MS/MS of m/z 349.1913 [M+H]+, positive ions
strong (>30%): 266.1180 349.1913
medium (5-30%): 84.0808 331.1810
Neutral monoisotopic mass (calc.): 348.1838. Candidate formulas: C22H24N2O2 (+0.7 ppm), C12H22F2N8O2 (+1.9 ppm), C10H27F2N6O3P (-2.9 ppm); 21 CHNOPSFCl formulas within 5 ppm. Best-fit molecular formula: C22H24N2O2. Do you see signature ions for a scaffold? 84.0808 = tetrahydropyridinium (piperidine type). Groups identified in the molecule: alcohol; methoxy; secondary amine; benzene ring; pyridine; piperidine. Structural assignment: COc1ccc(-c2cc(C(O)C3CCCCN3)c3ccccc3n2)cc1. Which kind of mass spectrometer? Orbitrap ID-X. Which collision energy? NCE 15%.
